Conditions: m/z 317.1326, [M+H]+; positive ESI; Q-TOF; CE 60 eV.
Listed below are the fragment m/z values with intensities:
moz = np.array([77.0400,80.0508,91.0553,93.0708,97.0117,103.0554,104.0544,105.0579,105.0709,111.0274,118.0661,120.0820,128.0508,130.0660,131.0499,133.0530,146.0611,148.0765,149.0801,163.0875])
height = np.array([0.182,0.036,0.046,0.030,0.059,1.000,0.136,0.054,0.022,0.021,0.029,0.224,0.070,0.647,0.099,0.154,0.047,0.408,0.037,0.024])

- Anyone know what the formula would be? C17H20N2O2S
- Structure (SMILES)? O=C(CCCc1cccs1)NC1CCCc2[nH]c(=O)ccc21
- Any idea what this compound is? N-(2-oxo-1,2,5,6,7,8-hexahydroquinolin-5-yl)-4-(thiophen-2-yl)butanamide
